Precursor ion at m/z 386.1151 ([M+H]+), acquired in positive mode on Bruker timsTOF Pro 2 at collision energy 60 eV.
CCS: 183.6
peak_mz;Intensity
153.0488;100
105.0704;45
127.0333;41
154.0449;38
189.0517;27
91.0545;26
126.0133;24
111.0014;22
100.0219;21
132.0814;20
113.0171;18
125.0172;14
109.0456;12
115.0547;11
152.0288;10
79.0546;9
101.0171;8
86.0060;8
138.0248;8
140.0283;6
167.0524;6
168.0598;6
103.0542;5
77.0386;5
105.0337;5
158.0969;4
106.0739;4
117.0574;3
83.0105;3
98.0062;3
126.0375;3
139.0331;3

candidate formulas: C17H18F3N3O2S (+1.7 ppm), C15H23F3NO3PS (-2.6 ppm), C14H16F5N3O4 (+4.5 ppm), C11H21Cl2F4N5O (+4.9 ppm); 140 CHNOPSFCl formulas within 10 ppm
formula: C17H18F3N3O2S
smiles: O=C(C(OCC(F)(F)F)c1ccccc1)N1CCN(c2nccs2)CC1
